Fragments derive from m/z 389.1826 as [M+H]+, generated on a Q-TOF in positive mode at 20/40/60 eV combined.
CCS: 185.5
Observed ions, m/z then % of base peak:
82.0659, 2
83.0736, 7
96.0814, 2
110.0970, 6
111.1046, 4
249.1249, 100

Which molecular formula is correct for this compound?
C19H24N4O5
Can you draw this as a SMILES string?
C1CCN(CCOc2ccccc2[N+](=O)[O-])C(c2nnc(C3CCCO3)o2)C1
